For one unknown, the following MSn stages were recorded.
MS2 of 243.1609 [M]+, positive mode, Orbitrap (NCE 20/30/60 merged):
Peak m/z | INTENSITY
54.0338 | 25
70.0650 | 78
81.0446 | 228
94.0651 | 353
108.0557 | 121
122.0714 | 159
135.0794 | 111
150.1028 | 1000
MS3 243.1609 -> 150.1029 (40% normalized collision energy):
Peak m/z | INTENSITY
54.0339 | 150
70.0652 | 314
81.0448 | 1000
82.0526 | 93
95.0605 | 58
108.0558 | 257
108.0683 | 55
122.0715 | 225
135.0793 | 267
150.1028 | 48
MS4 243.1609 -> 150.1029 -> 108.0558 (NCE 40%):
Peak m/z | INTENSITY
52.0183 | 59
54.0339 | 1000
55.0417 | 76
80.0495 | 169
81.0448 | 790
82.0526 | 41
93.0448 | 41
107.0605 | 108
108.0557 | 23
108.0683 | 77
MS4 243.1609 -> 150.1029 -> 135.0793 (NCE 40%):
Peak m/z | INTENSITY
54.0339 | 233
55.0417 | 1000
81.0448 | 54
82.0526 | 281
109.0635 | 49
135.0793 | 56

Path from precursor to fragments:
C14H19N4+ -(C6H7N)-> C8H12N3+ -(C3H6)-> C5H6N3+
C14H19N4+ -(C6H7N)-> C8H12N3+ -(CH3)-> C7H9N3+
formula: C14H19N4+
class: Organoheterocyclic compounds > Diazines > Pyrimidines and pyrimidine derivatives
smiles: CCCc1ncc(C[n+]2ccccc2C)c(N)n1
name: amprolium
